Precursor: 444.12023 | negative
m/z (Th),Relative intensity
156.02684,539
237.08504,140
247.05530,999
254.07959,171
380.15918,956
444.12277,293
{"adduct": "[M-H]-", "neutral_mass": "445.1272", "formula": "C22H21F2N3O3S", "fragments": "380.15918 C22H20F2N3O-; 237.08504 C12H11F2N2O-; 156.02684 C7H4F2NO-", "neutral_losses": "O2S (sulfur dioxide) to 380.15918", "smiles": "CC1=C(c2ccccc2)S(=O)(=O)N=C1N1CCCN(C(=O)c2cc(F)cc(F)c2)CC1", "name": "(3,5-DIFLUOROPHENYL)[4-(4-METHYL-1,1-DIOXIDO-5-PHENYL-3-ISOTHIAZOLYL)-1,4-DIAZEPAN-1-YL]METHANONE", "instrument": "Orbitrap ID-X", "collision_energy": "20% (normalized)"}
